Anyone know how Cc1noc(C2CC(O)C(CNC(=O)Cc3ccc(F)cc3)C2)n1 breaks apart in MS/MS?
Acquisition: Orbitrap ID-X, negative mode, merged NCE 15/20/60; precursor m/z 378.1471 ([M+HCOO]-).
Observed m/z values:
41.9983|20 / 44.9978|43 / 109.0461|3 / 222.0878|3 / 332.1413|100
